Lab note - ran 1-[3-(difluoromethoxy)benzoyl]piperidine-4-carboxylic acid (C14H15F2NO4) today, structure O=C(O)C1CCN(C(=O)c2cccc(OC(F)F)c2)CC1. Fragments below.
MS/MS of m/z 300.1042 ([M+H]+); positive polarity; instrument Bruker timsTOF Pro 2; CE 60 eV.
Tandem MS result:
74.015 7 C6H2+
75.023 21 C6H3+
92.027 14
95.030 100
115.036 7 C6H5F2+
121.029 3 C7H5O2+
143.031 25 C7H5F2O+
171.026 12 C8H5F2O2+
Ion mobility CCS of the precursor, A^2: 164.8
